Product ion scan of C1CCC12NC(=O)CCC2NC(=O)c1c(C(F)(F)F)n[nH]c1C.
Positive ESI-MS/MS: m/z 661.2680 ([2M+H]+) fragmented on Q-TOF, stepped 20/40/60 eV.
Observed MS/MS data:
big peaks (above 30% of base peak): 331.1371, 138.0920 | mid-size peaks (5-30%): 155.1186 | small peaks (below 5%): 314.1114, 110.0968
CCS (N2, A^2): 241.0
